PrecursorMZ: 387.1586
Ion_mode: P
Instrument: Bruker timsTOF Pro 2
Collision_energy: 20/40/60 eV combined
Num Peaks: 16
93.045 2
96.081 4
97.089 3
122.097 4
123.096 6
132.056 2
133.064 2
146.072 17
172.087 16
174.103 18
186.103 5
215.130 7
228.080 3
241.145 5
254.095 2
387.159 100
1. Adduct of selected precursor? [M+H]+
2. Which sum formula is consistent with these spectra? C20H23ClN4O2
3. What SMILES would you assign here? OC(COc1ccc(Cl)cc1)CN1CCCC(c2nnc3ccccn23)C1
